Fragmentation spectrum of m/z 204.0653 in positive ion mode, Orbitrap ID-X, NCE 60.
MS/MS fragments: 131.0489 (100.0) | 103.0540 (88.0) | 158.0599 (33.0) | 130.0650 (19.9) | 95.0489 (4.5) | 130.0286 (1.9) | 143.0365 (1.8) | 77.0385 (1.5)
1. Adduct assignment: [M+H]+
2. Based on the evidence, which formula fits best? C11H9NO3
3. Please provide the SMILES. O=C(O)Cc1cc2ccccc2c(=O)[nH]1
